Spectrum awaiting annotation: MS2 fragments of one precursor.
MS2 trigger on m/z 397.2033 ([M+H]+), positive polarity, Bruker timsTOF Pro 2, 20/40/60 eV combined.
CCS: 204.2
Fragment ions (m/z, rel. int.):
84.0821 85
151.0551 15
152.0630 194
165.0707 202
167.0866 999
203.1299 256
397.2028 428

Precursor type [M+H]+; M(neutral) = 397.2033 - 1.0073 = 396.1960 Da.
Q: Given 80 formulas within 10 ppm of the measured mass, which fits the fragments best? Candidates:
C22H25FN4O2 -0.3 ppm, 95%
C12H23F3N10O2 +0.7 ppm, 94%
C15H25FN10S -2.1 ppm, 95%
C25H24N4O +2.6 ppm, 95%
C15H22F2N10O +3.6 ppm, 95%
Coverage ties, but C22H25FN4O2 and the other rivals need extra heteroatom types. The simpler C25H24N4O is right (+2.6 ppm; RDBE 16).
Observed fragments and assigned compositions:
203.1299 C11H15N4+, loss of C14H10O
167.0866 C13H11+, loss of C12H14N4O
165.0707 C13H9+, loss of C12H16N4O
84.0821 C5H10N+, loss of C20H15N3O; tetrahydropyridinium (piperidine type)
Each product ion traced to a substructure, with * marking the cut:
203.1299 *N1CCC(Nc2ccc(C#N)cn2)CC1
167.0866 *C(c1ccccc1)c1ccccc1
165.0707 *C(c1ccccc1)c1ccccc1
84.0821 *C1CCN(*)CC1
Record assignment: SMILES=c1cc(C#N)cnc1NC1CCN(C(=O)C(c2ccccc2)c2ccccc2)CC1; formula=C25H24N4O
